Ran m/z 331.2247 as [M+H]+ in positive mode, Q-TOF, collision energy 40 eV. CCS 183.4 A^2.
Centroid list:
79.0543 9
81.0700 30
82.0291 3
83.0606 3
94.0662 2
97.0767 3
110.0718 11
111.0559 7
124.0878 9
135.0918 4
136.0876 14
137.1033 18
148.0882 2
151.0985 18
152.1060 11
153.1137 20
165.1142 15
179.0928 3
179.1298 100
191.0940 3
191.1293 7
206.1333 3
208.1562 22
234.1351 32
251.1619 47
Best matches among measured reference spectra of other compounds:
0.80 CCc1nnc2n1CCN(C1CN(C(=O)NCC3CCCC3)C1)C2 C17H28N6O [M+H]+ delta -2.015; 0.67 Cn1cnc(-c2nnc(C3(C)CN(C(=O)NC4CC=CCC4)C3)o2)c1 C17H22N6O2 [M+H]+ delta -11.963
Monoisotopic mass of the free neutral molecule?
330.2168
Which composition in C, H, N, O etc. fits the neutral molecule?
C17H26N6O
Precursor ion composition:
C17H27N6O+
Resolved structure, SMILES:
CCc1nnc2n1CCN(C1CN(C(=O)NC3C=CCCC3)C1)C2
Chemical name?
N-(cyclohex-2-en-1-yl)-3-{3-ethyl-5H,6H,7H,8H-[1,2,4]triazolo[4,3-a]pyrazin-7-yl}azetidine-1-carboxamide
